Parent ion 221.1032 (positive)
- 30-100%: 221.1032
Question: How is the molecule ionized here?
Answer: [M+H]+
Question: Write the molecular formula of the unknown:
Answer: C10H12N4O2
Question: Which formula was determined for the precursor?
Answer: C10H13N4O2+
Question: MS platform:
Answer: Orbitrap ID-X
Question: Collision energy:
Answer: NCE 20%
